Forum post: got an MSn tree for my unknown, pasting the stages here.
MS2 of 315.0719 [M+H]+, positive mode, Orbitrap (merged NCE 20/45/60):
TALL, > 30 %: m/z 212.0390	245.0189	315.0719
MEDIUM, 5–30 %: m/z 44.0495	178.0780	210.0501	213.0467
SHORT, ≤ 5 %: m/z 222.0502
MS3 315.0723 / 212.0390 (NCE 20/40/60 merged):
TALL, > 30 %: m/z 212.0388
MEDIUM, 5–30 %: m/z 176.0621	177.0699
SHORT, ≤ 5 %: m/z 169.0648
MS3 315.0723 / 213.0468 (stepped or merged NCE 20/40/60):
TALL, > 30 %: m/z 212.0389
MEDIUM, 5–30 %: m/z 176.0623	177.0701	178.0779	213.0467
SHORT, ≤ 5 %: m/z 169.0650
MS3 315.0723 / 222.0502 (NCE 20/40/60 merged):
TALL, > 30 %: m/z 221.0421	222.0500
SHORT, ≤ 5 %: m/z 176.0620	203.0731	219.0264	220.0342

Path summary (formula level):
C17H16ClN2S+, minus C3H7N2S gives C14H9Cl+
C17H16ClN2S+, minus C3H6N2S gives C14H10Cl+
C17H16ClN2S+, minus C2H6ClN2 gives C15H10S+
FORMULA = C17H15ClN2S
SMILES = Clc1ccc2c(c1)C(C1=NCCN1)c1ccccc1CS2
